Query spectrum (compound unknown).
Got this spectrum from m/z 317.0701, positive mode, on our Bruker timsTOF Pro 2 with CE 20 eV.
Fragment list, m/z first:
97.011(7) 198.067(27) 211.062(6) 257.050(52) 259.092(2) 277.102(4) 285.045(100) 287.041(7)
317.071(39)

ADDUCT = [M+H]+
FORMULA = C14H12N4O3S
SMILES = COC(=O)CSc1nc2c(cnn2-c2ccccc2)c(=O)[nH]1
